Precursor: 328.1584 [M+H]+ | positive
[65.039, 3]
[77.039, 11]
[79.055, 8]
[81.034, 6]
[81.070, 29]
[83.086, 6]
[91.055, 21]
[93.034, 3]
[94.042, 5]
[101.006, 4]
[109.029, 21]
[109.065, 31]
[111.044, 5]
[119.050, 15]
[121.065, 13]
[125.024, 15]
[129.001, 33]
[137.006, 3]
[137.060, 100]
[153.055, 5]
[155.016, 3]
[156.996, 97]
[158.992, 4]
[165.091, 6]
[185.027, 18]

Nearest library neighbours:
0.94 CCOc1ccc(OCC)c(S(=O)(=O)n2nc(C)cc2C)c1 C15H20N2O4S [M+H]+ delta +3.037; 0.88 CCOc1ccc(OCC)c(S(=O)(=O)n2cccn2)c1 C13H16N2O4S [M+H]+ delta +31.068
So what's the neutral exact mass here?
327.1504
Which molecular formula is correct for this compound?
C16H25NO4S
Which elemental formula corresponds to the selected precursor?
C16H26NO4S+
Please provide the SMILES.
CCOc1ccc(OCC)c(S(=O)(=O)NC2CCCCC2)c1
Instrument:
Bruker timsTOF Pro 2
CE:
40 eV
CCS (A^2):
176.5
